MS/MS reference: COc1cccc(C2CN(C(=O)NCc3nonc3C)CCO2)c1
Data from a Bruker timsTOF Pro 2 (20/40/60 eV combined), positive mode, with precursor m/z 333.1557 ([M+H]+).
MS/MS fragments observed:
    (333.156) 250
    (249.124) 67
    (220.097) 190
    (202.088) 47
    (194.118) 1000
    (192.103) 48
    (176.108) 59
    (160.075) 44
    (158.060) 50
    (150.091) 58
    (149.084) 124
    (148.076) 57
    (146.060) 44
    (144.057) 84
    (134.061) 72
    (121.066) 117
    (118.065) 52
    (91.055) 59
Collision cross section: 173.3
